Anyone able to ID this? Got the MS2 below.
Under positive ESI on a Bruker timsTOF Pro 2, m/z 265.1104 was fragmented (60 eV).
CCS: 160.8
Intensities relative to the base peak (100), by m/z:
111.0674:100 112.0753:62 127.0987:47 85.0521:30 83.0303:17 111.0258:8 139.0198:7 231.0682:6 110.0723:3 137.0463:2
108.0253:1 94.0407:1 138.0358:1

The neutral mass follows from [M+H]+ as 265.1104 - 1.0073 = 264.1031 Da.
Accurate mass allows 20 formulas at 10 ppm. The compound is C12H13FN4O2 (+3.3 ppm, 8 rings plus double bonds).
Observed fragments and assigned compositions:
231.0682 C11H8FN4O+, loss of CH6O
139.0198 C7H4FO2+, loss of C5H10N4
127.0987 C5H11N4+, loss of C7H3FO2
111.0258 C6H4FO+, loss of C6H10N4O
85.0521 C2H5N4+, loss of C10H9FO2
83.0303 C5H4F+, loss of C7H10N4O2
Annotated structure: 5-fluoro-2-hydroxy-N-[5-(propan-2-yl)-4H-1,2,4-triazol-3-yl]benzamide (C12H13FN4O2), CC(C)c1nnc(NC(=O)c2cc(F)ccc2O)[nH]1
